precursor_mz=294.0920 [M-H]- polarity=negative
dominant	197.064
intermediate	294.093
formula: C13H17N3O3S
groups: sulfonamide, benzene ring
smiles: Cc1nc(NS(=O)(=O)c2ccccc2C(C)(C)C)no1
instrument: Bruker timsTOF Pro 2
collision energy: 20 eV
ccs: 166.5
